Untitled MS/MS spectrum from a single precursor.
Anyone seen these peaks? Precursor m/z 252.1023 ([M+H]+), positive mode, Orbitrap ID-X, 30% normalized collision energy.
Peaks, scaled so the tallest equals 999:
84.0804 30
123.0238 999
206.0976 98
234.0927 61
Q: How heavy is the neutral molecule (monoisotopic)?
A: 251.0958
Q: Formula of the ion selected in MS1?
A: C13H15FNO3+
Q: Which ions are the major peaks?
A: 234.0927 C13H13FNO2+, 206.0976 C12H13FNO+, 123.0238 C7H4FO+, 84.0804 C5H10N+
Q: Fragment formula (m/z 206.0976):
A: C12H13FNO+
Q: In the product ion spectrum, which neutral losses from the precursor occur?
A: H2O (water) to 234.0927; CH2O2 (formic acid (or H2O + CO)) to 206.0976
Q: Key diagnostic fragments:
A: 84.0804 = tetrahydropyridinium (piperidine type)
Q: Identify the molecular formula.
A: C13H14FNO3
Q: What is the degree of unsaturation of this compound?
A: 7
Q: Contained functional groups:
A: carboxylic acid; amide; benzene ring; piperidine; aryl fluoride
Q: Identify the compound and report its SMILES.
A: O=C(O)C1CCCN(C(=O)c2ccccc2F)C1
